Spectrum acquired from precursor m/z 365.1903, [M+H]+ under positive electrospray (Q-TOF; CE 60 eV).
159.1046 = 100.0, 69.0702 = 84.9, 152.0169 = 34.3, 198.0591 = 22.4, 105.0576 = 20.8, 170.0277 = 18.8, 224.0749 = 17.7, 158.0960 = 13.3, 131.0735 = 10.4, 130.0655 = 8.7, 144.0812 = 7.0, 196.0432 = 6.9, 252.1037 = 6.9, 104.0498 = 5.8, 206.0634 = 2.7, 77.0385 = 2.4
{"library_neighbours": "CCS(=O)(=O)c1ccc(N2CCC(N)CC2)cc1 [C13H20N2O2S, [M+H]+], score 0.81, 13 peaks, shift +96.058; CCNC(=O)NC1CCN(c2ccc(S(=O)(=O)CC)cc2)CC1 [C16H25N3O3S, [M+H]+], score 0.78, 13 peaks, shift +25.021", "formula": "C19H28N2O3S", "fragments": "224.0749 C11H14NO2S+, 198.0591 C9H12NO2S+, 170.0277 C7H8NO2S+, 159.1046 C11H13N+, 158.0960 C11H12N+, 152.0169 C7H6NOS+, 105.0576 C7H7N+, 69.0702 C5H9+", "groups": "amide; sulfone; aniline nitrogen; benzene ring; piperidine", "smiles": "CCS(=O)(=O)c1ccc(N2CCC(NC(=O)C3CCCC3)CC2)cc1"}
